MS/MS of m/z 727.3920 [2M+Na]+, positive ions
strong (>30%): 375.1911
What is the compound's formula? C19H24N6O
MS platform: Bruker timsTOF Pro 2
Collision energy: 60 eV
Collision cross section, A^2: 286.4
